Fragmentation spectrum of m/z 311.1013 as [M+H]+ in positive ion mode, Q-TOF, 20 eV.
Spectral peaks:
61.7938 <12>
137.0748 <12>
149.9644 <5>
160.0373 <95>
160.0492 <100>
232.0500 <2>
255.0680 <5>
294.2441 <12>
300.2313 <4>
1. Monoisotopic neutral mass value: 310.0929
2. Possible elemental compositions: C15H13F3N2O2 (+3.6 ppm), C17H14N2O4 (-4.3 ppm), C10H14ClF3N6 (+6.3 ppm), C14H15FN2O5 (-8.0 ppm), C13H21F2O2PS (-8.9 ppm); 57 CHNOPSFCl formulas within 10 ppm
3. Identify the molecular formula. C15H13F3N2O2
4. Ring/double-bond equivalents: 9
5. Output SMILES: C(Nc1c(F)cc(F)cc1F)C(=O)Nc1ccc(OC)cc1
